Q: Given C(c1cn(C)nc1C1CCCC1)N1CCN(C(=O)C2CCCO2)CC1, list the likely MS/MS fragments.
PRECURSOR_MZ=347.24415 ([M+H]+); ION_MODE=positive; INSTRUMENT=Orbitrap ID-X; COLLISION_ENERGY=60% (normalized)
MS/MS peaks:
55.05396/5(C4H7+) 56.04921/5(C3H6N+) 58.06493/2(C3H8N+) 65.03838/3(C5H5+) 67.05391/75(C5H7+) 71.07262/4(C4H9N+) 83.04883/12(C5H7O+) 97.07576/62(C5H9N2+) 109.07576/100(C6H9N2+) 128.10669/4(C7H14NO+) 163.12294/79(C10H15N2+)
